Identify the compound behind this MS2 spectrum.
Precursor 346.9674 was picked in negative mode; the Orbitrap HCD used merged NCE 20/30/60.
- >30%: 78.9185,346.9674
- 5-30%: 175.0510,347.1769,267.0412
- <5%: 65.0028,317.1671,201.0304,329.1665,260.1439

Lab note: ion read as [M-H]-, so M = 346.9674 + 1.0073 = 347.9747 Da.
The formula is C14H9BrN2O4 (+0.3 ppm, RDBE 11).
Main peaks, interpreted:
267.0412 C14H7N2O4-, loss of hydrogen bromide (BrH)
175.0510 C9H7N2O2-, loss of C5HBrO2
78.9185 Br-, loss of C14H8N2O4; bromide
65.0028 C4HO-, loss of C10H7BrN2O3
Output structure CN1C(=O)c2ccc(NC(=O)c3ccc(Br)o3)cc2C1=O, formula C14H9BrN2O4.
